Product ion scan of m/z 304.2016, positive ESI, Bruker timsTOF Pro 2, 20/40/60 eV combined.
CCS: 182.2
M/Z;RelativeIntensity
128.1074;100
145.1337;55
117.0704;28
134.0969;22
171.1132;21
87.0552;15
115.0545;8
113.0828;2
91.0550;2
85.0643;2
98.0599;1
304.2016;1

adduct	[M+H]+
formula	C17H25N3O2
smiles	CC(C)(C)C(=O)NCCNC(=O)NC1Cc2ccccc2C1
